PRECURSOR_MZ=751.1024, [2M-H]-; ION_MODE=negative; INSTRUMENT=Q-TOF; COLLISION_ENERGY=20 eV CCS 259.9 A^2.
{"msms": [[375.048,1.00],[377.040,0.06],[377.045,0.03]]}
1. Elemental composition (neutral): C17H16N2O4S2
2. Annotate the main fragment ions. 375.048 C17H15N2O4S2-
